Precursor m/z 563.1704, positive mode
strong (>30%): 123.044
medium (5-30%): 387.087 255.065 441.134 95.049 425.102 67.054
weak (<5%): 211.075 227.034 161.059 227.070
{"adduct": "[M+H]+", "formula": "C34H26O8", "np_class": "Shikimates and Phenylpropanoids / Isoflavonoids", "name": "Albanol A", "smiles": "CC1=CC2c3c(O)cc(-c4cc5ccc(O)cc5o4)cc3OC3(c4ccc(O)cc4O)Oc4cc(O)ccc4C(C1)C23", "reported_from": "Morus alba, Morus lhou, Sorocea bonplandii, Sorocea hilarii, among others", "instrument": "Orbitrap ID-X", "collision_energy": "NCE 60%"}
